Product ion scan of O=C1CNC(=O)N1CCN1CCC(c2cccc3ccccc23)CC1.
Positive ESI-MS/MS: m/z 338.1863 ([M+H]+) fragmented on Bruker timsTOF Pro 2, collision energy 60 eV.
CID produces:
# Faint
84.0812 [C5H10N+]
# Moderate
141.0705 [C11H9+], 152.0628 [C12H8+], 153.0705 [C12H9+], 165.0705 [C13H9+], 166.0778 [C13H10+]
# Intense
99.0561 [C4H7N2O+], 127.0510 [C5H7N2O2+]
CCS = 187.3
